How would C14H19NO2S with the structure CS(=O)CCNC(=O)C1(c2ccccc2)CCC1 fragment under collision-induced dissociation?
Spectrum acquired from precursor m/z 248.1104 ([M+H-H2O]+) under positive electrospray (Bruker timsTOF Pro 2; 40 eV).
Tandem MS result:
mass=91.056;height=100 (C7H7+)
mass=103.055;height=54 (C8H7+)
mass=116.065;height=5
mass=117.072;height=6
mass=129.069;height=7 (C10H9+)
mass=131.087;height=79 (C10H11+)
Ion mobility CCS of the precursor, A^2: 154.6
